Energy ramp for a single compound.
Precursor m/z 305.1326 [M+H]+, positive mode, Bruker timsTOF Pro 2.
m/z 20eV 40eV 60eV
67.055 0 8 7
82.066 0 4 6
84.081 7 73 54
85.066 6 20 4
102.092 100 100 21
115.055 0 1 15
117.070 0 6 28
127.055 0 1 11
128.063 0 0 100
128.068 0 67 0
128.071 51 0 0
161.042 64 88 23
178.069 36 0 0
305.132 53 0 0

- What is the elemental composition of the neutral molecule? C16H20N2O2S
- Structural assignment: O=C(NCCc1csc2ccccc12)N1CCCC1CO
